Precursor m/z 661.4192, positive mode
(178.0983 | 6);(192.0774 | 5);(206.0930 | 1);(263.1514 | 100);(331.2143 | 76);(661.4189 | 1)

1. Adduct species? [2M+H]+
2. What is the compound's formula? C18H26N4O2
3. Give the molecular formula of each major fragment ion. 331.2143 C18H27N4O2+; 263.1514 C13H19N4O2+; 192.0774 C9H10N3O2+; 178.0983 C9H12N3O+
4. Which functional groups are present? amide; pyrrolidine; pyrazole
5. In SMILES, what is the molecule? CC(C1CC1)N(C(=O)Cn1cc(C(=O)N2CCCC2)cn1)C1CC1
6. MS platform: Bruker timsTOF Pro 2
7. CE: stepped 20/40/60 eV
8. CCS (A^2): 250.9
